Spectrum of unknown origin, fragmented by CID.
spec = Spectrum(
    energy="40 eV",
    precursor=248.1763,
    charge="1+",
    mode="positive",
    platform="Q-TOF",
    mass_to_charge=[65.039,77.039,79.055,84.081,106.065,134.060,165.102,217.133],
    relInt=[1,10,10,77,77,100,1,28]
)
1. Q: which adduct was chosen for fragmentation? [M+H]+
2. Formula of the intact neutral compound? C14H21N3O
3. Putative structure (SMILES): CNCC1CCCN1C(=O)Cc1ccc(C)nc1
